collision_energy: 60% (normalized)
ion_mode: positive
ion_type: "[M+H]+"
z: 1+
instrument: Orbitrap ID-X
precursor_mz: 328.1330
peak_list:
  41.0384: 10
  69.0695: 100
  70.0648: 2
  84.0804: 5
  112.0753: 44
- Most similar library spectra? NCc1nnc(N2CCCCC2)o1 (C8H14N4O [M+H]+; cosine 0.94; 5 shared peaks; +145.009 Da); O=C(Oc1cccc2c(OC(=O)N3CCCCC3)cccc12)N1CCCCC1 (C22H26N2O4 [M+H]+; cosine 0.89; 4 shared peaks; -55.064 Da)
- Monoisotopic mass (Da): 327.1253
- MolecularFormula: C14H21N3O4S
- Fragment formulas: 112.0753 C6H10NO+; 84.0804 C5H10N+; 69.0695 C5H9+; 41.0384 C3H5+
- Hallmark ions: 84.0804 = tetrahydropyridinium (piperidine type)
- What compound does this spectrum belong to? 3-((Dimethylsulfamoyl)amino)phenyl piperidine-1-carboxylate
- Structure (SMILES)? C1CCCN(C(=O)Oc2cccc(NS(=O)(=O)N(C)C)c2)C1
